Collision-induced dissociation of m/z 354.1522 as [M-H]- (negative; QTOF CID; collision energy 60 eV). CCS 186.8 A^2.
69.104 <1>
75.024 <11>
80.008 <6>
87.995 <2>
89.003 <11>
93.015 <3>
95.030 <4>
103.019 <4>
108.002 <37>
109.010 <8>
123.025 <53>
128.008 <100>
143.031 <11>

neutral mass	355.1595
candidate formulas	C18H23F2NO4 (-0.1 ppm), C14H22FN7OS (+1.2 ppm), C15H30ClNO4S (+3.0 ppm); 53 CHNOPSFCl formulas within 10 ppm
formula	C18H23F2NO4
precursor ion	C18H22F2NO4-
rdbe	7
groups	amide, methoxy, benzene ring, aryl fluoride
smiles	CCOC1CC(NC(=O)c2c(F)ccc(OC)c2F)C12CCOCC2
